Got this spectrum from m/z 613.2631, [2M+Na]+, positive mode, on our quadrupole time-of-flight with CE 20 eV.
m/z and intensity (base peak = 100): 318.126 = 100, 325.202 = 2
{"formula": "C14H21N3O2S"}
